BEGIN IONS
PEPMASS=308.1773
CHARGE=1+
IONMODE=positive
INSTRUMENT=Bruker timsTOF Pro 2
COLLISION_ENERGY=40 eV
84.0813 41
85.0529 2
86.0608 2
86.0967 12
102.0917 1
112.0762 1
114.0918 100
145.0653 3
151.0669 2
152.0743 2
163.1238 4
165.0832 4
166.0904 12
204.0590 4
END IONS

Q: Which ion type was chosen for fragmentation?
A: [M+H]+
Q: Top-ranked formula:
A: C16H22FN3O2
Q: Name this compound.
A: 1-(4-ethylmorpholine-2-carbonyl)-6-fluoro-4-methyl-1,2,3,4-tetrahydroquinoxaline
Q: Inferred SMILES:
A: CCN1CCOC(C(=O)N2CCN(C)c3cc(F)ccc32)C1
